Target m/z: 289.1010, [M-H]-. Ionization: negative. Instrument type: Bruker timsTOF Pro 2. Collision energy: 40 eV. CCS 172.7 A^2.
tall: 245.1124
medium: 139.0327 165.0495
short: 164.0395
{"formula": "C15H18N2O2S", "precursor_ion": "C15H17N2O2S-", "fragments": "245.1124 C14H17N2S-; 165.0495 C8H9N2S-; 139.0327 C6H7N2S-", "smiles": "O=C(O)c1csc(CN2CC3C4C=CC(CC4)C3C2)n1"}
